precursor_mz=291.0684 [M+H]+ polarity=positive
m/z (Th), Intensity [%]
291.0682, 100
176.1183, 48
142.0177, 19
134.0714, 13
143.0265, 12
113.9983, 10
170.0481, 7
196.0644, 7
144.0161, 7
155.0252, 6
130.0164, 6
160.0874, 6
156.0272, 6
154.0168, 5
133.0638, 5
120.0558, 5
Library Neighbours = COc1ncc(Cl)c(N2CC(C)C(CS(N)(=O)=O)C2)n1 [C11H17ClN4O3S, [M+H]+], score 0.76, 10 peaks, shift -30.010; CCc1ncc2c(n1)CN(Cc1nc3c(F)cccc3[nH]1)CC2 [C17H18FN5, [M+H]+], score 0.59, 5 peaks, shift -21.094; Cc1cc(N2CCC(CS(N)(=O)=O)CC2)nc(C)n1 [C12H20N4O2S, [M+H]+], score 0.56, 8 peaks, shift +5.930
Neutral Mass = 290.0604
Formula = C10H15ClN4O2S
Fragments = 176.1183 C10H14N3+; 142.0177 C5H5ClN3+; 134.0714 C7H8N3+
Smiles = O=S(N)(=O)CC1CN(c2ncncc2Cl)CC1C
Instrument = Bruker timsTOF Pro 2
Collision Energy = 20/40/60 eV combined
Ccs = 160.4
